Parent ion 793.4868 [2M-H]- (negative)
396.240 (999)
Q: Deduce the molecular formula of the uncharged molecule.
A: C22H31N5O2
Q: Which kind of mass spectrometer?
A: Bruker timsTOF Pro 2
Q: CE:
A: 20 eV
Q: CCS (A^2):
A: 277.6
